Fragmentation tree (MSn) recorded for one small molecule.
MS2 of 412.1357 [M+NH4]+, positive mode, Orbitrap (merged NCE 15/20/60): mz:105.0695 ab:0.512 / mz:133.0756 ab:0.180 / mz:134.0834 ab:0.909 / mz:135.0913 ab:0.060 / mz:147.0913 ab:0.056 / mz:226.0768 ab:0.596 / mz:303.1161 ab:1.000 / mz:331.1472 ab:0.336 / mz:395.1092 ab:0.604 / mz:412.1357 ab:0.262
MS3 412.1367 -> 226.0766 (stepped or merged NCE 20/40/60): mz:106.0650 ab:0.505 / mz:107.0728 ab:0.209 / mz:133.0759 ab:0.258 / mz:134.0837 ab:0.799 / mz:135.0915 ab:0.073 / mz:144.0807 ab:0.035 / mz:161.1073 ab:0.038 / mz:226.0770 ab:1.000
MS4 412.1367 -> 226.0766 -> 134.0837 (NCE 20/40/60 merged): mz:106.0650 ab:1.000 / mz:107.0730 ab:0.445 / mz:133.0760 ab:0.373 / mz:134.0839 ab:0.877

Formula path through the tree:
C18H26N3O4S2+ -(C8H12NO2S)-> C10H14N2O2S+ -(C2H4O2S)-> C8H10N2+
Molecular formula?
C18H22N2O4S2
What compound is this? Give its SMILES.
Cc1ccc(N2CCCS2(=O)=O)cc1NS(=O)(=O)CCc1ccccc1
